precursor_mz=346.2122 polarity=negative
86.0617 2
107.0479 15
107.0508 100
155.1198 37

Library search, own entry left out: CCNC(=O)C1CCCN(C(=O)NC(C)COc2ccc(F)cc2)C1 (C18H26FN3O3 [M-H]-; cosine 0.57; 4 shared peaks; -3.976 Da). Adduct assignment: [M-H]-. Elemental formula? C19H29N3O3. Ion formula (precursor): C19H28N3O3-. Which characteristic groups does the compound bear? amide; urea; benzene ring; piperidine. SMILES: CCNC(=O)C1CCCN(C(=O)NC(C)COc2cccc(C)c2)C1. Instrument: Bruker timsTOF Pro 2. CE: 20 eV. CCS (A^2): 190.0.
